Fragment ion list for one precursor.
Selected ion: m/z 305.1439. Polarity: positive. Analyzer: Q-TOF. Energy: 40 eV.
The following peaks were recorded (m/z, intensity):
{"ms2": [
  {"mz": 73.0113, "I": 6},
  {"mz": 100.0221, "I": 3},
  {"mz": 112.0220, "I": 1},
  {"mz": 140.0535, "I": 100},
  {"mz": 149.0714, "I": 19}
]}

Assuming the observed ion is [M+H]+, M is 305.1439 - 1.0073 = 304.1366 Da.
formula_candidates=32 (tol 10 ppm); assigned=C15H20N4OS; error=+2.8 ppm; rdbe=8
Subformula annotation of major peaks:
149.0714 C8H9N2O+, loss of C7H12N2S
140.0535 C7H10NS+, loss of C8H11N3O
100.0221 C4H6NS+, loss of C11H15N3O
The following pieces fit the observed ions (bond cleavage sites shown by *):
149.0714 *C(=O)c1cc2n(n1)CCCC2
140.0535 *C(C)(C)c1ncc(C)s1
100.0221 *c1ncc(C)s1
Record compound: N-[2-(5-methyl-1,3-thiazol-2-yl)propan-2-yl]-4H,5H,6H,7H-pyrazolo[1,5-a]pyridine-2-carboxamide [C15H20N4OS] CC(C)(NC(=O)c1cc2n(n1)CCCC2)c1ncc(C)s1
